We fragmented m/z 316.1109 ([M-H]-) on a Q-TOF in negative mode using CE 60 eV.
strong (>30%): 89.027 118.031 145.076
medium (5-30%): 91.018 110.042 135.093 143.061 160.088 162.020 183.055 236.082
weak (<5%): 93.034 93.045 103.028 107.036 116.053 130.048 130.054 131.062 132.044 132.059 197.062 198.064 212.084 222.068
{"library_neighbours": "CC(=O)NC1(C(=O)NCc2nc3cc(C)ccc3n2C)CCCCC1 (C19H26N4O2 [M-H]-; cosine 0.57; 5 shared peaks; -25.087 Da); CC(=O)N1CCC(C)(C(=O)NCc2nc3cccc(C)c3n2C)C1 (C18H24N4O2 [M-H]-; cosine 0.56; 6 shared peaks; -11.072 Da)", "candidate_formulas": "C16H16FN3O3 (+1.9 ppm), C15H21ClFNO3 (-3.9 ppm), C8H20FN5O5S (+4.0 ppm), C12H20F4NO2P (+4.4 ppm), C24H15N (-7.2 ppm); 50 CHNOPSFCl formulas within 10 ppm", "formula": "C16H16FN3O3", "precursor_ion": "C16H15FN3O3-", "fragments": "145.076 C9H9N2-; 91.018 C6H3O-; 89.027 C6H3N-", "smiles": "Cc1ncc(C(=O)Nc2cc(C(=O)O)ccc2F)c(C(C)C)n1"}
